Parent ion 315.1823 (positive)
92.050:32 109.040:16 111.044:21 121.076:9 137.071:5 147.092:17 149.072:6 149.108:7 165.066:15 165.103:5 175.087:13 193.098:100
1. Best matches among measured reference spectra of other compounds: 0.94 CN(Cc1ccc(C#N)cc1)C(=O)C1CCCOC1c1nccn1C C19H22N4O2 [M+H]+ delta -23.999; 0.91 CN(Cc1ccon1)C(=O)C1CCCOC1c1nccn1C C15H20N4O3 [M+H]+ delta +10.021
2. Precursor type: [M+H]+
3. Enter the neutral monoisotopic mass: 314.1743
4. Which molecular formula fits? C17H22N4O2
5. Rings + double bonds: 9
6. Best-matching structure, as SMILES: CN(Cc1cccnc1)C(=O)C1CCCOC1c1nccn1C
7. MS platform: Bruker timsTOF Pro 2
8. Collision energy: 40 eV
9. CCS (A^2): 167.0
